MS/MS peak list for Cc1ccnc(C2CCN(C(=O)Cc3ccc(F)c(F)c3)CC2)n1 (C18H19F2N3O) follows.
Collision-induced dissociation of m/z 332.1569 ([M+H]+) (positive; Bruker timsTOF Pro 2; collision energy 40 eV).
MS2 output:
**Abundant [over 30%]** 127.036, 161.108, 176.119, 178.134
**Less abundant [5 to 30%]** 133.077, 135.093, 146.085, 147.092
**Low abundance [up to 5%]** 97.077, 121.077, 132.070, 145.077, 149.108, 159.092
